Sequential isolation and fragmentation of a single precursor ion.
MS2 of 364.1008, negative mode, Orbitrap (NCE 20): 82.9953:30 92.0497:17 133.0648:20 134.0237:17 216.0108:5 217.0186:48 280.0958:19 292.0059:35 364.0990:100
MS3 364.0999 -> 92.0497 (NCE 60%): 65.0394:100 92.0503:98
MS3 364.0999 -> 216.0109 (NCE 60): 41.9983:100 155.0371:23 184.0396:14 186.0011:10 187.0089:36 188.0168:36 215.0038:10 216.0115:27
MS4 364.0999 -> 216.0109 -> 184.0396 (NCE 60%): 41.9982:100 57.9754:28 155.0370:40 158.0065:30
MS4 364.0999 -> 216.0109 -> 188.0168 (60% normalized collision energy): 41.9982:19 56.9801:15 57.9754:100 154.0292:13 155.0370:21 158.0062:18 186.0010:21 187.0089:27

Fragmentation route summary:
C21H18NO3S- -(C15H12O3S)-> C6H6N-
C21H18NO3S- -(C10H12O)-> C11H6NO2S- -(S)-> C11H6NO2-
C21H18NO3S- -(C10H12O)-> C11H6NO2S- -(CO)-> C10H6NOS-
Question: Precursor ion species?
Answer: [M-H]-
Question: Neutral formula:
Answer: C21H19NO3S
Question: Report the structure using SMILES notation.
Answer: c1c(C(=O)COc2cccc(NC(=O)c3cccs3)c2)ccc(C)c1C
Question: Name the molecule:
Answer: N-[3-[2-(3,4-dimethylphenyl)-2-oxoethoxy]phenyl]thiophene-2-carboxamide
